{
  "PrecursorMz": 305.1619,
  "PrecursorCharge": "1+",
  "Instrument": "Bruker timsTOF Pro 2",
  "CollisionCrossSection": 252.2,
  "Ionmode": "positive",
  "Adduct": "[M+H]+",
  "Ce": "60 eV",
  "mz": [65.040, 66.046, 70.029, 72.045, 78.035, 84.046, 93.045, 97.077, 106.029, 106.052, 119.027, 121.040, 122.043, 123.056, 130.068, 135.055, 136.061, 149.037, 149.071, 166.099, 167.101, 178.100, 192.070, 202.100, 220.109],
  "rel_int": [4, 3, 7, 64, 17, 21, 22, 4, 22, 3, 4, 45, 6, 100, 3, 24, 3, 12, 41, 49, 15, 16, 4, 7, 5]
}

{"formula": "C15H20N4O3", "smiles": "CCN1CC(C(=O)Nc2ccc(C(=O)N(C)C)cn2)CC1=O", "name": "6-(1-ethyl-5-oxopyrrolidine-3-amido)-N,N-dimethylpyridine-3-carboxamide"}
